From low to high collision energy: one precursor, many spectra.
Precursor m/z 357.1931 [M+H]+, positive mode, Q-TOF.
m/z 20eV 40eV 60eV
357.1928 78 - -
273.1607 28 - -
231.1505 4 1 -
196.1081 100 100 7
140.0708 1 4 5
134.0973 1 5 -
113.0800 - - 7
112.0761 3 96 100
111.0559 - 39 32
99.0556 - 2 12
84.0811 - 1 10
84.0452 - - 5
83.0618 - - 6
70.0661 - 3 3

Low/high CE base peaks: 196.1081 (C9H14N3O2+) / 112.0761 (C6H10NO+).
Which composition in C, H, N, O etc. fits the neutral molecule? C19H24N4O3. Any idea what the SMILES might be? Cc1nnc(C2CN(CC(=O)N3CCc4ccccc4C3)CC(C)O2)o1.
